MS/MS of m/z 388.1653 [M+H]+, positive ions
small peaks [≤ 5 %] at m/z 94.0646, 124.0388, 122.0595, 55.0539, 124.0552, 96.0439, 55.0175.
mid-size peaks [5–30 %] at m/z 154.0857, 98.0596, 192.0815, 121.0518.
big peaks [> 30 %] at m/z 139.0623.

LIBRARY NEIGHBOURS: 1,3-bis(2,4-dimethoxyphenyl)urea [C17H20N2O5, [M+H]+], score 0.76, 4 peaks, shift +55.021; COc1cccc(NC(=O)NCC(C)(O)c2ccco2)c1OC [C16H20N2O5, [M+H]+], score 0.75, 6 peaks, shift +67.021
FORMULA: C20H22FN3O4
PRECURSOR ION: C20H23FN3O4+
SMILES: COc1cccc(NC(=O)NCC2CC(=O)N(c3ccc(F)cc3)C2)c1OC
INSTRUMENT: Orbitrap ID-X
COLLISION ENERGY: NCE 60%
